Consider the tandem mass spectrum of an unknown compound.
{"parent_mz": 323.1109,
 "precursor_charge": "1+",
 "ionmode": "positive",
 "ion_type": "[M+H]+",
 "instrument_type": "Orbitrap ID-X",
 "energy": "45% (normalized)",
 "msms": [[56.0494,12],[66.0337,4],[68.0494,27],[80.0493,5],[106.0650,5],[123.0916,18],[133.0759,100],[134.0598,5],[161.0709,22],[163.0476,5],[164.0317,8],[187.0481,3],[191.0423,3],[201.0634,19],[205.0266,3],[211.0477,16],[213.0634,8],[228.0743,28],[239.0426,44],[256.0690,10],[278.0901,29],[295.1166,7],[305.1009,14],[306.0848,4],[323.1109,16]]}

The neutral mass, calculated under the [M+H]+ assumption, is 323.1109 - 1.0073 = 322.1036 Da.
The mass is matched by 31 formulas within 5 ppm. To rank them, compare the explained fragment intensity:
C13H10N10O -0.9 ppm, 99%
C15H13F3N4O -1.6 ppm, 99%
C10H19N4O6P -1.9 ppm, 94%
Both C15H13F3N4O and C13H10N10O annotate the same product ions, yet the formula is C15H13F3N4O (-1.6 ppm, RDBE 10).
Identify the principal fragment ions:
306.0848 C15H11F3N3O+, loss of ammonia (H3N)
305.1009 C15H12F3N4+, loss of water (H2O)
295.1166 C14H14F3N4+, loss of carbon monoxide (CO)
163.0476 C6H6F3N2+, loss of C9H8N2O
161.0709 C9H9N2O+, loss of C6H5F3N2
134.0598 C8H8NO+, loss of C7H6F3N3
133.0759 C8H9N2+, loss of C7H5F3N2O
123.0916 C7H11N2+, loss of C8H3F3N2O
80.0493 C5H6N+, loss of C10H8F3N3O
Fragment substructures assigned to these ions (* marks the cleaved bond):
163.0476 *N(*)c1ccc(C(F)(F)F)cn1
161.0709 *Cc1nc(C2CC2)[nH]c(=O)c1C*
80.0493 *c1ccc(*)nc1
The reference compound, O=c1[nH]c(C2CC2)nc2c1CN(c1ccc(C(F)(F)F)cn1)C2, has the formula C15H13F3N4O.
